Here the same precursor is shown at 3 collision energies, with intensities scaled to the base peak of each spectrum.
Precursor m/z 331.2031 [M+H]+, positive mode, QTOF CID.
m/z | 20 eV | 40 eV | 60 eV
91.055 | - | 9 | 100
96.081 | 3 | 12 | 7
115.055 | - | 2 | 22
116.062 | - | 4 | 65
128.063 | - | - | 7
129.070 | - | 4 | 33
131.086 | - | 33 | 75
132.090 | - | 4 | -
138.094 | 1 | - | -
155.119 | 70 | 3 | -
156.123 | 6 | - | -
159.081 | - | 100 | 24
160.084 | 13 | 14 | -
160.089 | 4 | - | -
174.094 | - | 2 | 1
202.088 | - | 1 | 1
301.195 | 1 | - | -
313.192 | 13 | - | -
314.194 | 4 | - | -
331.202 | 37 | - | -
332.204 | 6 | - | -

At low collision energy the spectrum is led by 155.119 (C8H15N2O+); at high energy, 91.055 (C7H7+) takes over.
Q: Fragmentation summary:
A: 313.192 C19H25N2O2+, 159.081 C11H11O+, 155.119 C8H15N2O+, 131.086 C10H11+, 129.070 C10H9+, 116.062 C9H8+, 115.055 C9H7+, 96.081 C6H10N+
Q: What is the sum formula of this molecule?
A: C19H26N2O3
Q: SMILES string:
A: CNC(=O)CC1(O)CCCN(C(=O)c2ccc(C)c3c2CCC3)C1
Q: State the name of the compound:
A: 2-[3-hydroxy-1-(7-methyl-2,3-dihydro-1H-indene-4-carbonyl)piperidin-3-yl]-N-methylacetamide
